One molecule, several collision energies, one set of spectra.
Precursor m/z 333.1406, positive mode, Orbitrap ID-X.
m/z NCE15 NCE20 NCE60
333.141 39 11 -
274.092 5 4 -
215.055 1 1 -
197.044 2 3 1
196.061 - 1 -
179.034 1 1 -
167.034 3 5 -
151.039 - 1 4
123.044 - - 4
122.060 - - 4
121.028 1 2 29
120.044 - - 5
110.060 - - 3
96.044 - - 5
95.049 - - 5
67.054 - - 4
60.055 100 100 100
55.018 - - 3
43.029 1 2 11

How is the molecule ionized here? [M+H]+. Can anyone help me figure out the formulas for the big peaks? 60.055 CH6N3+; 43.029 CH3N2+. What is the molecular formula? C12H20N4O7. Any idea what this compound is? Zanamivir. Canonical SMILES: CC(=O)NC1C(N=C(N)N)C=C(C(=O)O)OC1C(O)C(O)CO.
